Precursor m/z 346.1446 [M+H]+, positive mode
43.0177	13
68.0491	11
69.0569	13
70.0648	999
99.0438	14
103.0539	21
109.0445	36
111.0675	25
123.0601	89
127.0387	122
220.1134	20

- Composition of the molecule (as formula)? C19H20FNO4
- Diagnostic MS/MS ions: 109.0445 = fluorobenzyl, 70.0648 = pyrrolinium (proline/pyrrolidine immonium)
- Elucidated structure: Cc1cc(OC2CCN(C(=O)CCc3ccccc3F)C2)cc(=O)o1
- MS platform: Orbitrap ID-X
- Energy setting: NCE 60
